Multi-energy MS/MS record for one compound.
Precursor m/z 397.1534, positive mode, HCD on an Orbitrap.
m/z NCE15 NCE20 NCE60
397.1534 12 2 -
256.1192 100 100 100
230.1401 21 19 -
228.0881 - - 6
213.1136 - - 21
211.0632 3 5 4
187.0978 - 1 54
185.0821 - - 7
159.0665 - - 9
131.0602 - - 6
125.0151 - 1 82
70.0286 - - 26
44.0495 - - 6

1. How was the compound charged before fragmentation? [M+H]+
2. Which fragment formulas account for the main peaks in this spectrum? 256.1192 C13H14N5O+, 230.1401 C12H16N5+, 213.1136 C12H13N4+, 187.0978 C10H11N4+, 125.0151 C7H6Cl+, 70.0286 C3H4NO+
3. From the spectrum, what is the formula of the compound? C20H21ClN6O
4. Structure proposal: O=C(NCCn1nc(-c2cnccn2)cc1C1CC1)NCc1ccc(Cl)cc1
